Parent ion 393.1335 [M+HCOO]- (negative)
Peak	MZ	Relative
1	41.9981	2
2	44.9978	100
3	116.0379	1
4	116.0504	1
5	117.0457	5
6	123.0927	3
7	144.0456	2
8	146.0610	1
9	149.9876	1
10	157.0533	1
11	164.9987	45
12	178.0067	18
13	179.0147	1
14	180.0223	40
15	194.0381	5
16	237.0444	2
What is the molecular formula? C17H21ClN4O2
Which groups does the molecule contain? amide; methoxy; benzene ring; aryl chloride
Proposed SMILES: COc1cc(-c2cn(CC(=O)NC3CCCCC3)nn2)ccc1Cl
Instrument: Orbitrap ID-X
Collision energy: 60% (normalized)
